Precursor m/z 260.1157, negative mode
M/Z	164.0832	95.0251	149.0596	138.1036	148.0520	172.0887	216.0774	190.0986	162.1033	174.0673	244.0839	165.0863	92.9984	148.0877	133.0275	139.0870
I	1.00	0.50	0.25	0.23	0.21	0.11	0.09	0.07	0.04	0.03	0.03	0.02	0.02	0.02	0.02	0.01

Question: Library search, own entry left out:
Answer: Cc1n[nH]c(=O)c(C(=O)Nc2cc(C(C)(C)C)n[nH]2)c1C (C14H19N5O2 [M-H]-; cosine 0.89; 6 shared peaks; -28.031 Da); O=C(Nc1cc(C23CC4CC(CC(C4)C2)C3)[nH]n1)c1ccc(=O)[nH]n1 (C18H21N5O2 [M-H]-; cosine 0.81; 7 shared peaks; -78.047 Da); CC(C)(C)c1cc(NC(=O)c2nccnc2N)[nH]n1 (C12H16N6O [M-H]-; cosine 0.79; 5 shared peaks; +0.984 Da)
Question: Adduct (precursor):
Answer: [M-H]-
Question: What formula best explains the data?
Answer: C12H15N5O2
Question: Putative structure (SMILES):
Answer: CC(C)(C)c1cc(NC(=O)c2ccc(=O)[nH]n2)[nH]n1
Question: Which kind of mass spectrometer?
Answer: Bruker timsTOF Pro 2
Question: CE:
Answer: 40 eV
Question: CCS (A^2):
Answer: 166.9
